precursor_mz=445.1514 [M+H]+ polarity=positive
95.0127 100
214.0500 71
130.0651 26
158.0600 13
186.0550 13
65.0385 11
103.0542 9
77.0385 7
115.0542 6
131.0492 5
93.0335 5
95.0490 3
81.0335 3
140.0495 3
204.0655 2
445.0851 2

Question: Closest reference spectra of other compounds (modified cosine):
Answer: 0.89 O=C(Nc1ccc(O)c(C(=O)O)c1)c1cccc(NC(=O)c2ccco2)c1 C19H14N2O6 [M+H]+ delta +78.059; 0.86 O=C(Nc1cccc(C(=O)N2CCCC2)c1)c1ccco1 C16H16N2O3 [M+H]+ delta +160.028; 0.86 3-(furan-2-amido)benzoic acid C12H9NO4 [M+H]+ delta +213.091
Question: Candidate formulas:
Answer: C18H25ClF4N2O4 (+0.5 ppm), C17H34ClN2O3PS2 (+1.0 ppm), C24H20N4O5 (+1.7 ppm), C16H30ClF4O5P (-3.2 ppm); 128 CHNOPSFCl formulas within 5 ppm
Question: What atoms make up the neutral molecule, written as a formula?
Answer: C24H20N4O5
Question: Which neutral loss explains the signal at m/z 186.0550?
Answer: C13H13N3O3
Question: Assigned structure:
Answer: CCCN1C(=O)COc2ccc(-c3noc(-c4cccc(NC(=O)c5ccco5)c4)n3)cc21
Question: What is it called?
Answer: N-{3-[3-(3-OXO-4-PROPYL-3,4-DIHYDRO-2H-1,4-BENZOXAZIN-6-YL)-1,2,4-OXADIAZOL-5-YL]PHENYL}FURAN-2-CARBOXAMIDE
Question: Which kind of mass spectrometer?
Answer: Orbitrap ID-X, MSn scans merged into one pseudo-MS2
Question: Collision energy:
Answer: NCE 15/20/40/60 merged
